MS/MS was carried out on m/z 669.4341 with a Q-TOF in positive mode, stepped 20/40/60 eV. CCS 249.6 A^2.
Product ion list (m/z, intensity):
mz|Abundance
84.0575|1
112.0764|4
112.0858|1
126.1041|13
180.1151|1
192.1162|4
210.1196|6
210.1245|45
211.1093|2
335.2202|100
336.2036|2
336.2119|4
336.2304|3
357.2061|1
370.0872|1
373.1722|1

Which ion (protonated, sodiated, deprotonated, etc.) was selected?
[2M+H]+
Give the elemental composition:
C16H26N6O2
Which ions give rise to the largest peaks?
335.2202 C16H27N6O2+, 210.1245 C10H16N3O2+, 126.1041 C6H12N3+
Functional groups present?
alcohol, tertiary amine, piperidine
Tentative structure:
n1nc(C)n(CCC)c1CN1CCCC(O)(Cc2nc(C)no2)C1
Substance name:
3-[(3-methyl-1,2,4-oxadiazol-5-yl)methyl]-1-[(5-methyl-4-propyl-4H-1,2,4-triazol-3-yl)methyl]piperidin-3-ol
